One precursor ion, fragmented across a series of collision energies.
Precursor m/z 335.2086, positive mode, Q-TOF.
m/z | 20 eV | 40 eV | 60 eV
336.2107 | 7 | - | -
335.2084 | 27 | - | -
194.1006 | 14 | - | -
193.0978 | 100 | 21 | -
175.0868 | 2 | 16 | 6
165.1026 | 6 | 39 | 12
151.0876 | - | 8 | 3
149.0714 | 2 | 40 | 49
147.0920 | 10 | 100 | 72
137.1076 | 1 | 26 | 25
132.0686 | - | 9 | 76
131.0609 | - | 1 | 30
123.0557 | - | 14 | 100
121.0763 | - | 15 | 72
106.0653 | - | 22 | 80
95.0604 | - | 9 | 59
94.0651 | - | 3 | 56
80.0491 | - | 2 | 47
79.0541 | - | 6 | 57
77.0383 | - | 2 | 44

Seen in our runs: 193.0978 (C10H13N2O2+) tops the low-energy scan, 123.0557 (C6H7N2O+) tops the high-energy scan.
Which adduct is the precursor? [M+H]+
Molecular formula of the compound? C17H26N4O3
Connectivity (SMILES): CNC(=O)C1CCCN(C(=O)c2cn(C)nc2C2CCOCC2)C1
